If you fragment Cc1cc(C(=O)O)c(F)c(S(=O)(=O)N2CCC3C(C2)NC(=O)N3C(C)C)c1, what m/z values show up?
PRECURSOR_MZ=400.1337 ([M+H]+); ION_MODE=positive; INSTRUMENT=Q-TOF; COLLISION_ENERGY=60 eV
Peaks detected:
109.0455,1.00
137.0404,0.93
153.0355,0.39
97.0447,0.32
201.0028,0.22
83.0300,0.19
136.0329,0.10
125.0401,0.09
77.0397,0.09
165.0465,0.08
152.0277,0.07
216.9975,0.06
144.0827,0.06
80.0503,0.06
111.0561,0.05
105.0341,0.05
